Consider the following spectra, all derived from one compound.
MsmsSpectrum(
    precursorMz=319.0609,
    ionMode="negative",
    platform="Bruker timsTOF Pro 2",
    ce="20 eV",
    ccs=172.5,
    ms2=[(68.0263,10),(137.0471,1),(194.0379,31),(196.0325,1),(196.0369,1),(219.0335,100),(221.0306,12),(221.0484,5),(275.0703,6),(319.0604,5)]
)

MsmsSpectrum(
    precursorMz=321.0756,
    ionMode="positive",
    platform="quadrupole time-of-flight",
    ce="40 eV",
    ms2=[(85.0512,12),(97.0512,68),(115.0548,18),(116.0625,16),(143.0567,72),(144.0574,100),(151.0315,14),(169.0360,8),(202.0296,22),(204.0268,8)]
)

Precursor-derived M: 320.0682 from 319.0609 as [M-H]-, 320.0683 from 321.0756 as [M+H]+.
Question: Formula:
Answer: C14H13ClN4O3
Question: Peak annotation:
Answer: from the [M+H]+ precursor, 151.0315 C9H8Cl+, 143.0567 C4H7N4O2+, 116.0625 C9H8+, 115.0548 C9H7+, 97.0512 C3H5N4+
Question: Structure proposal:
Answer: O=C(O)Cn1cnc(NC(=O)C2CC2c2ccccc2Cl)n1
Question: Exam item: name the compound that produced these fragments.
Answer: 2-{3-[2-(2-chlorophenyl)cyclopropaneamido]-1H-1,2,4-triazol-1-yl}acetic acid
